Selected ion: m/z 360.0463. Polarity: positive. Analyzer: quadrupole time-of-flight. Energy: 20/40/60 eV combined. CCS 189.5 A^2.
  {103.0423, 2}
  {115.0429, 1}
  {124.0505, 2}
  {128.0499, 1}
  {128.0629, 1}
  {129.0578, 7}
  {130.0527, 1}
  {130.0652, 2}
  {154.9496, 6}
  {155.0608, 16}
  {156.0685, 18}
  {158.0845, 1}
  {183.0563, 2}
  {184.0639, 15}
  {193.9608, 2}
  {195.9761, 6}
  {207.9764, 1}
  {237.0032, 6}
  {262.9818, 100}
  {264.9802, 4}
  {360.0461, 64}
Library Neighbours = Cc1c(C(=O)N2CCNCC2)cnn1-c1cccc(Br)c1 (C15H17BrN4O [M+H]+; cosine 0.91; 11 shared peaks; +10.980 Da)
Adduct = [M+H]+
Neutral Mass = 359.0382
Formula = C15H14BrN5O
Smiles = Cc1c(C(=O)Nc2cnn(C)c2)cnn1-c1cccc(Br)c1
